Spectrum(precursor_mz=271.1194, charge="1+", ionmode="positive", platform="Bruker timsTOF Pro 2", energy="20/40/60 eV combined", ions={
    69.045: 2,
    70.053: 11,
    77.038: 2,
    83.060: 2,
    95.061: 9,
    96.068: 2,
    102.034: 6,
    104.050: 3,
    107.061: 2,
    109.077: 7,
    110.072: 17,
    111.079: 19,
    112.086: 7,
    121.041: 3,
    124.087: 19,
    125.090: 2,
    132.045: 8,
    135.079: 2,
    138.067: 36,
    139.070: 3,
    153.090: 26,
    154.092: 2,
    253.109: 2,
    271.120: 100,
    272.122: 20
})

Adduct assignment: [M+H]+. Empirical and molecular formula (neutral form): C14H14N4O2. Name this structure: 2-(2-cyanophenoxy)-N-(3,5-dimethyl-1H-pyrazol-4-yl)acetamide. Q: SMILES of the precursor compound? Cc1n[nH]c(C)c1NC(=O)COc1ccccc1C#N.
